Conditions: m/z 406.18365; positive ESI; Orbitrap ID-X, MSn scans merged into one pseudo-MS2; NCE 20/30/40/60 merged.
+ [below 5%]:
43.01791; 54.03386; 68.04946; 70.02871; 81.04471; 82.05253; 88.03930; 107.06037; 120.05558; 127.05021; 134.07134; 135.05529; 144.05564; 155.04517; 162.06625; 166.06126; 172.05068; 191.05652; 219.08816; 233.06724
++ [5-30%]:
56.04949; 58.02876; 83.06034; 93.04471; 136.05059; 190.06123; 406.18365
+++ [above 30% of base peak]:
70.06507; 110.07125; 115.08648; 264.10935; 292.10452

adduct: [M+H]+
candidate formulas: C17H35Cl2FNO2P (-0.7 ppm), C17H23N7O5 (+0.8 ppm), C18H24FN7OS (+4.1 ppm), C15H34ClFN3O2PS (-4.5 ppm); 53 CHNOPSFCl formulas within 5 ppm
formula: C17H23N7O5
fragments: 292.10452 C12H14N5O4+; 264.10935 C11H14N5O3+; 115.08648 C5H11N2O+; 110.07125 C5H8N3+; 70.06507 C4H8N+
class: Amino acids, peptides, and analogues
smiles: CN1C(=O)CC(C(=O)NC(Cc2cnc[nH]2)C(=O)N2CCCC2C(N)=O)NC1=O
name: Taltirelin
